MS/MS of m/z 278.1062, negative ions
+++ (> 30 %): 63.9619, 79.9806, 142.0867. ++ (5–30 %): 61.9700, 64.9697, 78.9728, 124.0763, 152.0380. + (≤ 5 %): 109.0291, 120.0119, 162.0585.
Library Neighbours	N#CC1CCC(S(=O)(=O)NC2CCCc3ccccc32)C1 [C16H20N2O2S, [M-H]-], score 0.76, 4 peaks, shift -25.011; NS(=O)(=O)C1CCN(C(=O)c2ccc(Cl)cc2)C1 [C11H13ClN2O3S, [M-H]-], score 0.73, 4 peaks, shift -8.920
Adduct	[M-H]-
Candidate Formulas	C11H21NO5S (-2.0 ppm), C7H15ClFN9 (+4.2 ppm), C10H19FN3O3P (-4.8 ppm); 10 CHNOPSFCl formulas within 5 ppm
Formula	C11H21NO5S
Groups	carboxylic acid, methoxy, sulfonamide
Smiles	C1CC(C(=O)O)CCC1NS(=O)(=O)C(C)COC
Instrument	Orbitrap ID-X
Collision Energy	NCE 60%
